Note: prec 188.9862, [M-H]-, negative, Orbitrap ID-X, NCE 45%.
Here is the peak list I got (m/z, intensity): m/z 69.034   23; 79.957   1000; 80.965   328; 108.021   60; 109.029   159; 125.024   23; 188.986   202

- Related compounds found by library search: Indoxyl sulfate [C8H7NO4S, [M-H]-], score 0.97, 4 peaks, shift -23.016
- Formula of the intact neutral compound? C6H6O5S
- Marker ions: 79.957 = SO3 radical anion
- Resolved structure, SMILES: O=S(=O)(O)c1cc(O)ccc1O
- Compound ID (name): 2,5-Dihydroxybenzenesulfonic Acid
